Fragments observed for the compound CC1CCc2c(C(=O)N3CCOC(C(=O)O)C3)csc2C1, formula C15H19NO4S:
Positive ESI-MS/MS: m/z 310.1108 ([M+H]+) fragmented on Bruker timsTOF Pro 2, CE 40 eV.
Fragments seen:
|Mass|rel_int|Annotation|
|---:|---:|---:|
|179.0535|100|C10H11OS+|
|151.0585|8|C9H11S+|
|130.0508|3|C5H8NO3+|
|117.0705|3||
|149.0422|3|C9H9S+|
|123.0273|2|C7H7S+|
|136.0355|2|C8H8S+|
CCS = 169.2
